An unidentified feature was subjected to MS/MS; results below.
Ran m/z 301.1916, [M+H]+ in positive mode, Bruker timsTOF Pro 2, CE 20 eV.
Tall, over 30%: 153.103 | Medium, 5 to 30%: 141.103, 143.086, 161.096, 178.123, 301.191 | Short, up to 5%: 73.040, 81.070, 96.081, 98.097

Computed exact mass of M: 300.1838
Can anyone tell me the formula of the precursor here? C18H25N2O2+
Key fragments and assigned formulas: 178.123 C11H16NO+; 161.096 C11H13O+; 153.103 C8H13N2O+; 143.086 C11H11+; 141.103 C7H13N2O+
Determine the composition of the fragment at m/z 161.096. C11H13O+
Neutral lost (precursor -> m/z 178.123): C7H9NO
What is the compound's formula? C18H24N2O2
Degrees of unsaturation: 8
Functional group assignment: urea; benzene ring
Deduced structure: C(=O)(NCC1CCOC1c1ccccc1)NC1CC=CCC1
